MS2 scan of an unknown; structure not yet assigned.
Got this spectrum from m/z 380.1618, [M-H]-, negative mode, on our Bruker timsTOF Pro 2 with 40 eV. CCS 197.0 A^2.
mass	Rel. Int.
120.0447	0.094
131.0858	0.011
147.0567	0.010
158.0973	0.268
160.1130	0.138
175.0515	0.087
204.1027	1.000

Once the [M-H]- adduct is accounted for, M = 380.1618 + 1.0073 = 381.1691 Da.
Formula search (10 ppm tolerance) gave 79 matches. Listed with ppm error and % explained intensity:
C21H23N3O4 +0.6 ppm, 100%
C14H23N9O2S -1.2 ppm, 100%
C18H24FN3O5 -2.4 ppm, 100%
Candidate C21H23N3O4 preferred (+0.6 ppm, RDBE 12); candidates such as C14H23N9O2S achieve the same coverage only with more heteroatom kinds.
Main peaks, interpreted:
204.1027 C12H14NO2-, loss of C9H8N2O2
175.0515 C9H7N2O2-, loss of C12H15NO2
160.1130 C11H14N-, loss of C10H8N2O4
158.0973 C11H12N-, loss of C10H10N2O4
120.0447 C7H6NO-, loss of C14H16N2O3
Annotation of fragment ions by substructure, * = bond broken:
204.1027 *N1CCC(c2ccccc2C(=O)O)CC1
175.0515 *C(=O)NCc1ccc(C(N)=O)cc1
160.1130 *c1ccccc1C1CCN(*)CC1
158.0973 *c1ccccc1C1CCN(*)CC1
The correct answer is 2-(1-{[(4-carbamoylphenyl)methyl]carbamoyl}piperidin-4-yl)benzoic acid, C21H23N3O4, SMILES NC(=O)c1ccc(CNC(=O)N2CCC(c3ccccc3C(=O)O)CC2)cc1.
